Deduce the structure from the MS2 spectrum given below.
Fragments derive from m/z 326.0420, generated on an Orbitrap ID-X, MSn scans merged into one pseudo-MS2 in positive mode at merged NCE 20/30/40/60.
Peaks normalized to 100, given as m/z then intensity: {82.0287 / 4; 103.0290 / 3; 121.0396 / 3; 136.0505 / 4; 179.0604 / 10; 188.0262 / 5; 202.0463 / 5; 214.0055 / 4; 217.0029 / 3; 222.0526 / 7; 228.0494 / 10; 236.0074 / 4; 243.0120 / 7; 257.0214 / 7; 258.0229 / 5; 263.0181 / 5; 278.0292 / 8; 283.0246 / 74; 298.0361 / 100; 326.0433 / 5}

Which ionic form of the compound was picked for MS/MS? [M+H]+
Chemical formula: C13H7ClF3N5
What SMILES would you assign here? FC(F)(F)c1cc(-c2cncc(-c3nn[nH]n3)c2)ccc1Cl
